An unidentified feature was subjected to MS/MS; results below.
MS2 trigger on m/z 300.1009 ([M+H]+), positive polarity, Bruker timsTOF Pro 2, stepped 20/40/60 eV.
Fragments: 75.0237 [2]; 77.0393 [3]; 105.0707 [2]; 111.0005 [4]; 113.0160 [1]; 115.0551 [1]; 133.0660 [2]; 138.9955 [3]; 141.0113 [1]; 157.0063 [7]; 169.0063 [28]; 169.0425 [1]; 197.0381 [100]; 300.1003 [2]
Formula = C14H18ClNO4
Smiles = CN(CCC(=O)O)Cc1cc(Cl)c2c(c1)OCCCO2
